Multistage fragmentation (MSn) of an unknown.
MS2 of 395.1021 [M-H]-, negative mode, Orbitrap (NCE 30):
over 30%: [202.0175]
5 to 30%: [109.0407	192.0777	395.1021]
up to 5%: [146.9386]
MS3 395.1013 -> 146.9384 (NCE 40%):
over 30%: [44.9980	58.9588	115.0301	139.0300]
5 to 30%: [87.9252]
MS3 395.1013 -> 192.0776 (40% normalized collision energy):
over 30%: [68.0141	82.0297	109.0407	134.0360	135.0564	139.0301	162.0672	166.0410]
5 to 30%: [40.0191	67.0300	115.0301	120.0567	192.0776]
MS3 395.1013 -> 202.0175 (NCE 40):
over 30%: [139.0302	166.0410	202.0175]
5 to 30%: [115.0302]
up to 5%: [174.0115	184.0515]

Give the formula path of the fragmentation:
C19H16ClN6O2- -(C10H6ClN3)-> C9H10N3O2-
C19H16ClN6O2- -(C9H11N3O2)-> C10H5ClN3-
What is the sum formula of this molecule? C19H17ClN6O2
Q: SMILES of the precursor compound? C(C)(Cn1ccc(-c2ccc(C#N)c(Cl)c2)n1)NC(=O)c1cc(C(C)=O)n[nH]1
